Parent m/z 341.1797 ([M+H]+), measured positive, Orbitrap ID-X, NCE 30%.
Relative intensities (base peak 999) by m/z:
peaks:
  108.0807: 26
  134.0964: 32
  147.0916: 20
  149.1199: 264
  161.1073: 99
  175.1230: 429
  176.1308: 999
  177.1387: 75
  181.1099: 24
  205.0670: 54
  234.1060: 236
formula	C19H24N4S
groups	aniline nitrogen; benzene ring
smiles	CCN(CC)c1ccc(C=NNC(=S)Nc2cccc(C)c2)cc1
